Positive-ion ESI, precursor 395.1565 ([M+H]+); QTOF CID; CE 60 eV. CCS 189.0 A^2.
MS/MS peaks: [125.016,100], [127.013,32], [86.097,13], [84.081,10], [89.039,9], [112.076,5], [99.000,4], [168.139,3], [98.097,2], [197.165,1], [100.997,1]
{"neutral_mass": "394.1482", "candidate_formulas": "C17H28ClFN2O3S (-0.2 ppm), C28H23Cl (+1.0 ppm), C13H27FO12 (+1.4 ppm), C20H27ClN2O2S (+2.7 ppm), C15H21F3N4O5 (+7.2 ppm); 135 CHNOPSFCl formulas within 10 ppm", "formula": "C20H27ClN2O2S", "diagnostic_ions": "125.016 = chlorobenzyl; 84.081 = tetrahydropyridinium (piperidine type)", "rdbe": "8", "smiles": "O=C(CSCc1ccc(Cl)cc1)N1CCCC(C(=O)N2CCCCC2)C1", "name": "2-{[(4-chlorophenyl)methyl]sulfanyl}-1-[3-(piperidine-1-carbonyl)piperidin-1-yl]ethan-1-one"}
